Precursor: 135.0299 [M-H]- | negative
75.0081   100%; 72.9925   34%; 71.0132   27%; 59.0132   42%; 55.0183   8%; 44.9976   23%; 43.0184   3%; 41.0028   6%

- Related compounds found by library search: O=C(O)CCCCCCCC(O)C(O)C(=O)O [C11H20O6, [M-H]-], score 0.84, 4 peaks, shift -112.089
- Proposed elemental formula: C4H8O5
- Characteristic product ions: 59.0132 = acetate or sugar cross-ring ion
- Number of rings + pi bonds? 1
- What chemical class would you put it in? Organooxygen compounds
- Tentative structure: O=C(O)C(O)C(O)CO
- Putative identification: L-threonic acid
- In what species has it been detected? Arabidopsis thaliana, Solanum lycopersicum, Homo sapiens and 2 more
- MS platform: Orbitrap ID-X
- Collision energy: NCE 60%
